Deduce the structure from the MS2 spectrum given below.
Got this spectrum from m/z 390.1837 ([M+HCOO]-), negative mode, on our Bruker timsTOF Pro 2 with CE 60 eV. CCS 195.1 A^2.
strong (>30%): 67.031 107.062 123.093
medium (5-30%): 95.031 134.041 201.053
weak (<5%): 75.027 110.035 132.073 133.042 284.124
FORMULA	C19H24FN3O2
SMILES	CC(C)(C)n1cc(C(=O)NC2(c3cccc(F)c3)CCOCC2)cn1
